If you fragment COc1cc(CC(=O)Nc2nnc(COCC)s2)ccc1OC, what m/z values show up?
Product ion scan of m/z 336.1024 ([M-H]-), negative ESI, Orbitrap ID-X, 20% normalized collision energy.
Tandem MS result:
strong (>30%): 158.0385 336.1014 [C15H18N3O4S-]
medium (5-30%): 219.0766
weak (<5%): 57.9751
